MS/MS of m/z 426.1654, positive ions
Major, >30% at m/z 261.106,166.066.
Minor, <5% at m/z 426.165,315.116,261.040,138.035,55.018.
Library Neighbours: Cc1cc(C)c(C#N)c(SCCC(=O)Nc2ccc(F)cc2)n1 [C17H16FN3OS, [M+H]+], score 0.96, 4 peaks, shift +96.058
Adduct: [M+H]+
Candidate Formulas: C16H24N7O5P (+1.1 ppm), C13H29ClFN3O9 (+1.1 ppm), C23H24FN3O2S (+1.9 ppm), C16H28ClN3O8 (+3.8 ppm); 81 CHNOPSFCl formulas within 5 ppm
Formula: C23H24FN3O2S
Precursor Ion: C23H25FN3O2S+
Fragments: 261.106 C14H17N2OS+, 166.066 C9H9FNO+
Smiles: CCc1c(C#N)c(SCCC(=O)Nc2ccc(F)cc2)nc2c1C(=O)CC(C)(C)C2
Instrument: Orbitrap ID-X
Collision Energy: 30% (normalized)
